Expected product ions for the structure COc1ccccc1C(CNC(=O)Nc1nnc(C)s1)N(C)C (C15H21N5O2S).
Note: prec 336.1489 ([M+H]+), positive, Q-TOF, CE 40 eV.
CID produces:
mz;I(rel);Annotation
176.071;100;C10H10NO2+
142.007;62;C4H4N3OS+
150.092;60;C9H12NO+
161.048;30;
158.060;22;C10H8NO+
118.065;20;C8H8N+
130.066;16;C9H8N+
116.028;16;C3H6N3S+
